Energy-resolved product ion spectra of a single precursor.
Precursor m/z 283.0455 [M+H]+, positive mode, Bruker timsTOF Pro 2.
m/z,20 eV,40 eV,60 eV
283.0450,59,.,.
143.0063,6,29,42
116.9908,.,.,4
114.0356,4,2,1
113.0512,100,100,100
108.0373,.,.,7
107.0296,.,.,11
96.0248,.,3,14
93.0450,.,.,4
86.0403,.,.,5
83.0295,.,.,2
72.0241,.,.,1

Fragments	143.0063 C7H5ClF+; 113.0512 C5H6FN2+; 107.0296 C7H4F+; 96.0248 C5H3FN+
Formula	C13H9ClF2N2O
Name	2-(2-chloro-6-fluorophenyl)-N-(3-fluoropyridin-4-yl)acetamide
Smiles	O=C(Cc1c(F)cccc1Cl)Nc1ccncc1F
